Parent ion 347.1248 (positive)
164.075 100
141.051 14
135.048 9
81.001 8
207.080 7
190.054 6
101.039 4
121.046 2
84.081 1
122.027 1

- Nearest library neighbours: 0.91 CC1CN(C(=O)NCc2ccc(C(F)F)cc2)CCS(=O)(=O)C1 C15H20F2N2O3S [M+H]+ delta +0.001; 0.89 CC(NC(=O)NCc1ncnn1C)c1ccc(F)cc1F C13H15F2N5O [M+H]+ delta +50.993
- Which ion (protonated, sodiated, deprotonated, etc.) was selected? [M+H]+
- What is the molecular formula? C15H20F2N2O3S
- Determine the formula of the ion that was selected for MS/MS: C15H21F2N2O3S+
- Fragmentation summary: 164.075 C6H14NO2S+; 141.051 C8H7F2+; 135.048 C5H11O2S+
- Proposed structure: CC1CN(C(=O)NC(C)c2cccc(F)c2F)CCS(=O)(=O)C1
- Instrument: Bruker timsTOF Pro 2
- CE: stepped 20/40/60 eV
- CCS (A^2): 172.1
